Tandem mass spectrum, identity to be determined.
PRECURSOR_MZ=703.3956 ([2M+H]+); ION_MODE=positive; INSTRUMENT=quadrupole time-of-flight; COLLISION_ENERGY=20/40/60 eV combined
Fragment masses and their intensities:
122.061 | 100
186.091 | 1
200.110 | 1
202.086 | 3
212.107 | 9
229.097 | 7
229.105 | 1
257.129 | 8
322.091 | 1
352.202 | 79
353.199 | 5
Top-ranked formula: C21H25N3O2
Predicted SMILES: c12ccc(OC)cc1c(C1CCN(C(=O)c3c(C)ccn3C)CC1)c[nH]2
Library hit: 3-[1-(1,3-dimethyl-1H-pyrrole-2-carbonyl)piperidin-4-yl]-5-methoxy-1H-indole
